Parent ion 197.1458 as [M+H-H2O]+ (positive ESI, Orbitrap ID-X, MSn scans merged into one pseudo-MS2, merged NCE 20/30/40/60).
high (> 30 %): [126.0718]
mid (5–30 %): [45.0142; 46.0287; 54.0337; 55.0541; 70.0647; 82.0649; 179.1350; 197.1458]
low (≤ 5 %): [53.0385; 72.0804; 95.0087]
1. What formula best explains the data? C9H19BN2O3
2. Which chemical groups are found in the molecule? amide, primary amine, pyrrolidine
3. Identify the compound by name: Talabostat
4. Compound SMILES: O=C(C(N)C(C)C)N1CCCC1B(O)O
